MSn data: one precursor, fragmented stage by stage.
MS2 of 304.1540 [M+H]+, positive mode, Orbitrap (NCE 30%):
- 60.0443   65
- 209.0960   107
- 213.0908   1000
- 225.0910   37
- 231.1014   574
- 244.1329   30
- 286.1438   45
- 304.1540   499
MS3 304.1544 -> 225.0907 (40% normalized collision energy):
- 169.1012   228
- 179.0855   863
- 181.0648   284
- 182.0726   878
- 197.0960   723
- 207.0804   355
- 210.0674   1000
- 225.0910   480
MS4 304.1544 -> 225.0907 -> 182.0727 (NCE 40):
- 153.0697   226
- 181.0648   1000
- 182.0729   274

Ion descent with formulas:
C17H22NO4+ -(C2H9NO2)-> C15H13O2+ -(C2H3O)-> C13H10O+
Molecular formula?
C17H21NO4
How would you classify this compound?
Amaryllidaceae alkaloids
SMILES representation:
[O-][N+]1(C)CCC23C=CC(O)CC2Oc2c(OC)ccc(c23)C1
So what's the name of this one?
Galanthamine N-Oxide
